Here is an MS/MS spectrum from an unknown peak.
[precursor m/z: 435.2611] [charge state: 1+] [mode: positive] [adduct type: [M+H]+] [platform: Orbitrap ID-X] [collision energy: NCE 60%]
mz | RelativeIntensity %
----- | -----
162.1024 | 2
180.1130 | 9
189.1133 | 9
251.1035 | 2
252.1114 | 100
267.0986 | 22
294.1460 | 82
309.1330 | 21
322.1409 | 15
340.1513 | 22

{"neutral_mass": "434.2543", "precursor_ion": "C23H31N8O+", "fragments": "322.1409 C16H16N7O+, 309.1330 C15H15N7O+, 294.1460 C15H16N7+, 189.1133 C10H13N4+", "formula": "C23H30N8O", "rdbe": "13", "class": "Piperazines", "groups": "amide, secondary amine, pyridine, piperazine, pyrimidine", "smiles": "CN(C)C(=O)c1cc2cnc(Nc3ccc(N4CCNCC4)cn3)nc2n1C1CCCC1", "name": "Ribociclib"}
